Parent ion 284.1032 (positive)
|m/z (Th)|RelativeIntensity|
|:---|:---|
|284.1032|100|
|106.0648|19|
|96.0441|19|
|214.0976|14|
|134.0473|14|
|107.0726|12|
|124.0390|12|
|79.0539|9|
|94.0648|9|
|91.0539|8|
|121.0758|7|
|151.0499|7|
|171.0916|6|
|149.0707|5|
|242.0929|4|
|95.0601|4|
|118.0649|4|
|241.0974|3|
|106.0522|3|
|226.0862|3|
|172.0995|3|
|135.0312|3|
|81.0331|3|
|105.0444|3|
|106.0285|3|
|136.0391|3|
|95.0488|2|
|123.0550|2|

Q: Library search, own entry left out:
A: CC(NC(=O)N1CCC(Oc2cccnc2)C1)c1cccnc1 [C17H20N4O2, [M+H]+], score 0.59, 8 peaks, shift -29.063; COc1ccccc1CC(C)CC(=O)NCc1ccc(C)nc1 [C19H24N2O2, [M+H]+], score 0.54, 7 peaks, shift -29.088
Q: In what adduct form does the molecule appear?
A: [M+H]+
Q: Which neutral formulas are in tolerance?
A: C15H13N3O3 (+0.8 ppm), C8H19ClN5O2P (-2.0 ppm), C12H17ClF3NO (+3.0 ppm), C9H14N7O2P (+4.5 ppm); 14 CHNOPSFCl formulas within 5 ppm
Q: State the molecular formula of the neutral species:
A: C15H13N3O3
Q: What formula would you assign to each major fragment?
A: 242.0929 C13H12N3O2+; 91.0539 C7H7+; 79.0539 C6H7+
Q: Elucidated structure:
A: Cc1ccc(-n2c(-c3ccc(O)cc3O)n[nH]c2=O)cc1
Q: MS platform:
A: Orbitrap ID-X
Q: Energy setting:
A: stepped or merged NCE 20/45/60
